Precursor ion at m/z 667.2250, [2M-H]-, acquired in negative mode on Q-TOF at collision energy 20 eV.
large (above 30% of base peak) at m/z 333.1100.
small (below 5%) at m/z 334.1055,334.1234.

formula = C14H20F2N2O3S
